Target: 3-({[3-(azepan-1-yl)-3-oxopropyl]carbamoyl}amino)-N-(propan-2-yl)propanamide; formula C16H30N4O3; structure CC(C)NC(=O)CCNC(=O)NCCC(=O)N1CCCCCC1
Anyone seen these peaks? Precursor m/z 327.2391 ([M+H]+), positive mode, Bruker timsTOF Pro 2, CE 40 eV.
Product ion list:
83.086 2
98.024 3
98.097 5
100.112 47
102.091 2
113.108 4
114.092 16
115.050 6
126.092 13
131.119 24
142.122 2
154.123 100
157.097 11
169.061 4
171.150 14
189.082 4
197.129 65
CCS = 185.4
